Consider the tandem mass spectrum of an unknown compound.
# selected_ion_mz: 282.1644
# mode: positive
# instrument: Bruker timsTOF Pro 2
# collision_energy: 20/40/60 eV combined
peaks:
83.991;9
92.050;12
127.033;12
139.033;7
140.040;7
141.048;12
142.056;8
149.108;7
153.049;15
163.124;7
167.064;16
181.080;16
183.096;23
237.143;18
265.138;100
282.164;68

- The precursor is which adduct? [M+H]+
- Predicted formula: C14H23N3OS
- Structure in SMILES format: CC(C)c1cnc(SC(C(N)=O)C(C)C)n1C1CC1
